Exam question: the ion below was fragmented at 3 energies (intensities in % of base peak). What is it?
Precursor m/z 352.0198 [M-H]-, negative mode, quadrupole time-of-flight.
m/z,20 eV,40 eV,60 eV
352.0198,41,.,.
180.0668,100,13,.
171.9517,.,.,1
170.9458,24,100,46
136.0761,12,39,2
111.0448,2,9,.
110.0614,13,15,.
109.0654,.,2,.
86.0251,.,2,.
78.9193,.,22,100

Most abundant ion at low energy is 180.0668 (C9H10NO3-); at high energy it is 78.9193 (Br-).
Write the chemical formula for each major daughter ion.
180.0668 C9H10NO3-, 170.9458 C6H4BrO-, 136.0761 C8H10NO-, 110.0614 C6H8NO-, 78.9193 Br-
What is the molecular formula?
C15H16BrNO4
Assigned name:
2-(4-bromophenoxy)-3-[(cyclopent-3-en-1-yl)formamido]propanoic acid
Enter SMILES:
O=C(NCC(Oc1ccc(Br)cc1)C(=O)O)C1CC=CC1
